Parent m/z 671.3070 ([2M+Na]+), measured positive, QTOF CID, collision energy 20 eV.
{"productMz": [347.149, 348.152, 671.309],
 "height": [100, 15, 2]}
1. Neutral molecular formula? C18H20N4O2
2. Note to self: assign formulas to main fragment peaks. 347.149 C18H20N4NaO2+
